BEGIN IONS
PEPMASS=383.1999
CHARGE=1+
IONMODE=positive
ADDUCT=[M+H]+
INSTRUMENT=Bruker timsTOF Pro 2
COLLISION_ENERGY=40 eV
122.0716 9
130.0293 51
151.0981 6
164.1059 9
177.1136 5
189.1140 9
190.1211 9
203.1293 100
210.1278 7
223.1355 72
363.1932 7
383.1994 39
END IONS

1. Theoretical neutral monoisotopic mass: 382.1917
2. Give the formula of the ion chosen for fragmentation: C20H24FN6O+
3. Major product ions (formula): 363.1932 C20H23N6O+; 223.1355 C11H16FN4+; 203.1293 C11H15N4+; 189.1140 C10H13N4+; 177.1136 C9H13N4+; 151.0981 C7H11N4+; 130.0293 C8H4NO+; 122.0716 C6H8N3+
4. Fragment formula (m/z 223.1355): C11H16FN4+
5. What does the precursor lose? FH (hydrogen fluoride) to 363.1932
6. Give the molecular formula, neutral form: C20H23FN6O
7. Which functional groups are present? amide, nitrile, benzene ring, pyrrolidine, pyrimidine
8. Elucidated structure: CN(CC1CC(F)CN1c1ccnc(N(C)C)n1)C(=O)c1cccc(C#N)c1
